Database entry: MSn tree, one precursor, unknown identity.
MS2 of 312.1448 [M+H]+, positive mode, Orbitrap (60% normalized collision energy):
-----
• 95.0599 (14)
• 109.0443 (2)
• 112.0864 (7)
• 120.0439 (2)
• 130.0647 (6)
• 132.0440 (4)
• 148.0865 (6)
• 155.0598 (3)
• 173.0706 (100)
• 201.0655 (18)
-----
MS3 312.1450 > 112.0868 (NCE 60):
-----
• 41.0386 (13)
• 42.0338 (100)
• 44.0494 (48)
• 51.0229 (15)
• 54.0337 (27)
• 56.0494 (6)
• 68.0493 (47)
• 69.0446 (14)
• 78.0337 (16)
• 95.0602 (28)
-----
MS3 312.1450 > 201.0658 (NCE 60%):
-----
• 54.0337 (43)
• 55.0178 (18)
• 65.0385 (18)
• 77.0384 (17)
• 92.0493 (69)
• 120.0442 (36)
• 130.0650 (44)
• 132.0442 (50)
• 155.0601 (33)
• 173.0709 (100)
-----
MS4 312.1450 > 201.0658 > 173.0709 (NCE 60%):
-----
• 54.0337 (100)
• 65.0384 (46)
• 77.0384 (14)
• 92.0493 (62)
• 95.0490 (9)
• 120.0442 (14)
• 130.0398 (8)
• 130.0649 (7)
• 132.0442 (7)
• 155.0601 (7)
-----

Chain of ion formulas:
C16H18N5O2+ -(C11H8N2O2)-> C5H10N3+
C16H18N5O2+ -(C5H9N3)-> C11H9N2O2+ -(CO)-> C10H9N2O+
Formula: C16H17N5O2
Smiles: c12ccccc1[nH]c(CCC(=O)Nc1c(C)n[nH]c1C)nc2=O
